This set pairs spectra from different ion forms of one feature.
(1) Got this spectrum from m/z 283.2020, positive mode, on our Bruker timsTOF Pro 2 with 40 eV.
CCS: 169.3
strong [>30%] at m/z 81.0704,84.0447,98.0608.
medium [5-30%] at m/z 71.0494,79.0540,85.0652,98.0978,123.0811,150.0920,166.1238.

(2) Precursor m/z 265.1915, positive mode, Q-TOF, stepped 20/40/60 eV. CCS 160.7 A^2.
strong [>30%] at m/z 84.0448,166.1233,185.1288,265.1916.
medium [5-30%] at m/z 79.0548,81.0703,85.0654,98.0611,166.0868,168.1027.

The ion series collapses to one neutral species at 282.1947 from 283.2020 as [M+H]+; 282.1948 from 265.1915 as [M+H-H2O]+.
formula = C15H26N2O3
fragments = from the [M+H]+ precursor, 98.0608 C5H8NO+, 85.0652 C5H9O+, 84.0447 C4H6NO+, 81.0704 C6H9+, 71.0494 C4H7O+
name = rac-(5R,6R)-5-{[(1-hydroxycyclopentyl)methyl]amino}-6-(oxolan-2-yl)piperidin-2-one
smiles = O=C1CCC(NCC2(O)CCCC2)C(C2CCCO2)N1
